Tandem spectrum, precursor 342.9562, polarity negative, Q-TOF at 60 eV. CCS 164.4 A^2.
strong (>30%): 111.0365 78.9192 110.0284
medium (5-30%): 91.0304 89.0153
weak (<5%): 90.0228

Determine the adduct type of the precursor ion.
[M-H]-
Composition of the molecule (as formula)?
C12H10BrFN2O2S
Which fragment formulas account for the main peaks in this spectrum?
111.0365 C5H4FN2-; 91.0304 C5H3N2-; 78.9192 Br-
What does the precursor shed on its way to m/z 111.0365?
C7H5BrO2S
Propose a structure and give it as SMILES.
Cc1cc(Br)cc(S(=O)(=O)Nc2ccncc2F)c1
